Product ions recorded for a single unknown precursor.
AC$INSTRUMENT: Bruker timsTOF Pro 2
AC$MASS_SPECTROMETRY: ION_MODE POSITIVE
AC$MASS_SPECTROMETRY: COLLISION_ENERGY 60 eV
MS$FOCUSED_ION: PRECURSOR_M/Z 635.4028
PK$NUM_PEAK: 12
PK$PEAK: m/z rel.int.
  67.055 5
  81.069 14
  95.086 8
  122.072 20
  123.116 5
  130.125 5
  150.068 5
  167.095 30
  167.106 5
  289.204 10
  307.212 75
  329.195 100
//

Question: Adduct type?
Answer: [2M+Na]+
Question: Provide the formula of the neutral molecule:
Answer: C16H26N4O2
Question: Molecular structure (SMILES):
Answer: CNc1nc(C)cc(C(=O)NC(CCO)C2CCCCC2)n1
